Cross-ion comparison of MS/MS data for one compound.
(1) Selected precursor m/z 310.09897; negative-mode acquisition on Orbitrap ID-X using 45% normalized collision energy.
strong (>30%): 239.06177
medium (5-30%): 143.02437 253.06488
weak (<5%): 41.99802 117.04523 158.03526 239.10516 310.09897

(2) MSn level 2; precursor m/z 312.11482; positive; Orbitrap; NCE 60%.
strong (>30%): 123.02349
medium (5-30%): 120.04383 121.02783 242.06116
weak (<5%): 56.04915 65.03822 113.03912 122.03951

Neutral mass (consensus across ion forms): 311.1062 from 310.09897 as [M-H]-, 311.1075 from 312.11482 as [M+H]+
1. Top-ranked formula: C17H14FN3O2
2. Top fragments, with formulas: from the [M-H]- precursor, 158.03526 C8H4N3O-
3. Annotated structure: CCc1nnc(-c2ccc(NC(=O)c3ccc(F)cc3)cc2)o1
